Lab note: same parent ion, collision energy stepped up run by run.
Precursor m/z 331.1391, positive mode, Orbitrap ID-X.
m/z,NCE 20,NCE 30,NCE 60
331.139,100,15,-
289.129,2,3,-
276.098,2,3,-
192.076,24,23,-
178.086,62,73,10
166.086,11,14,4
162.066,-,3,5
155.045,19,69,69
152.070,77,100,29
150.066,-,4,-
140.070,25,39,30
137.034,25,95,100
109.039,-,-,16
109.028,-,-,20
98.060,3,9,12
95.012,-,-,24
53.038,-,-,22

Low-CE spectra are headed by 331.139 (C16H19N4O4+); high-CE spectra are headed by 137.034 (C6H5N2O2+).
- Adduct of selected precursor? [M+H]+
- Product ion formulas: 192.076 C9H10N3O2+, 178.086 C10H12NO2+, 166.086 C9H12NO2+, 152.070 C8H10NO2+, 140.070 C7H10NO2+, 137.034 C6H5N2O2+, 109.039 C5H5N2O+, 109.028 C6H5O2+
- Assigned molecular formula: C16H18N4O4
- Proposed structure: n1(C)nc(C(=O)N2CC(Oc3cc(C)n(C)c(=O)c3)C2)ccc1=O
